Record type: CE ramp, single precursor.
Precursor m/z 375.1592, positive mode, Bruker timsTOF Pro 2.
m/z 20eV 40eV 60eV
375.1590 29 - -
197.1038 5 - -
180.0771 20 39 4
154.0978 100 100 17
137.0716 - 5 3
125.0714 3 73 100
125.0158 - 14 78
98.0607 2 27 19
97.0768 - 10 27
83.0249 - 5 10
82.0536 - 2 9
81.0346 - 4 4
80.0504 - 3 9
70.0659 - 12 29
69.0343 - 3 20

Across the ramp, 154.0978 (C7H12N3O+) is the base peak at the low end and 125.0714 (C6H9N2O+) at the high end.
adduct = [M+H]+
fragments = 180.0771 C8H10N3O2+, 154.0978 C7H12N3O+, 125.0714 C6H9N2O+, 125.0158 C7H6Cl+, 98.0607 C5H8NO+, 97.0768 C5H9N2+, 70.0659 C4H8N+, 69.0343 C4H5O+
formula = C19H23ClN4O2
smiles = Clc1ccc(C2CCC(NC(=O)N3CCC(c4nc(C)no4)C3)C2)cc1
